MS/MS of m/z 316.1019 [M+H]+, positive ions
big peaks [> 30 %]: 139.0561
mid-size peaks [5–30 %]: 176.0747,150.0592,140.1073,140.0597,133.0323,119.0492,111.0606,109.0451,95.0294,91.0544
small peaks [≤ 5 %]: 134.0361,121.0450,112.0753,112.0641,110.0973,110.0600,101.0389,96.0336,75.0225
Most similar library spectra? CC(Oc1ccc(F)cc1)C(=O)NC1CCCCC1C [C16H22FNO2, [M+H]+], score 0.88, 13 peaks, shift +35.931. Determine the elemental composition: C14H18FNO4S. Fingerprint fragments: 109.0451 = fluorobenzyl. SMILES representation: CC(Oc1cccc(F)c1)C(=O)NCC1CCS(=O)(=O)C1. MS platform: Bruker timsTOF Pro 2. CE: 40 eV. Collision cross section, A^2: 171.9.
